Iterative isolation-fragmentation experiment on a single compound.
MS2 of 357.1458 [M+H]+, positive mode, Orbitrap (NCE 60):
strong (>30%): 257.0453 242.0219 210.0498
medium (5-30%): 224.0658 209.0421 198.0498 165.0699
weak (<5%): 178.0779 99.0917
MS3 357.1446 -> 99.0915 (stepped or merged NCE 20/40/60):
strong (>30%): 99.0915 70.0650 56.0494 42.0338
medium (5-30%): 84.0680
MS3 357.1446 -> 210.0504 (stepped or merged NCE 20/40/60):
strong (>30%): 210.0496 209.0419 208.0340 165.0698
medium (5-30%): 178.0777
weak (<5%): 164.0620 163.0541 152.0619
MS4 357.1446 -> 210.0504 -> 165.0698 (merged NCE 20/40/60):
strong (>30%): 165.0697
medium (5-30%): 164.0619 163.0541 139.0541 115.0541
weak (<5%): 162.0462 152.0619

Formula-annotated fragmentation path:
C20H25N2S2+ -(C15H14S2)-> C5H11N2+
C20H25N2S2+ -(C6H15N2S)-> C14H10S+ -(CHS)-> C13H9+
formula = C20H24N2S2
class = Organoheterocyclic compounds > Benzothiepins > Dibenzothiepins
name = methiothepin
smiles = CSc1ccc2c(c1)C(N1CCN(C)CC1)Cc1ccccc1S2
